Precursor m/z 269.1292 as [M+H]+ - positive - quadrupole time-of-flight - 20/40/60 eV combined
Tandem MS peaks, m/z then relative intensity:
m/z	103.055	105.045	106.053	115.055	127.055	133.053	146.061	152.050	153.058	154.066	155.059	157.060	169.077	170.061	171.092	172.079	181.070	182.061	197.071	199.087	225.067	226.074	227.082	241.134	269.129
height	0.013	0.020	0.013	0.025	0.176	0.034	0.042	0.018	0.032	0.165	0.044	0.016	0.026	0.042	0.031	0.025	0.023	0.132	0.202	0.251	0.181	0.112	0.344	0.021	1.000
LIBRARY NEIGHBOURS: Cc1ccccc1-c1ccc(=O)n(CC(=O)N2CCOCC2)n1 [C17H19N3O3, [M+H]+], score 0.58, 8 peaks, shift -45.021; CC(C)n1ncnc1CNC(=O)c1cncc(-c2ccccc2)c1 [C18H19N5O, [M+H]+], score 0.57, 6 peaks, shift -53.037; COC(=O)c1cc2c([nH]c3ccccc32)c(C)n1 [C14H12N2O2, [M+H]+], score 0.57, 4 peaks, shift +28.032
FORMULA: C16H16N2O2
SMILES: O=C1Cc2cc(-c3ccccc3OC(C)C)cnc2N1
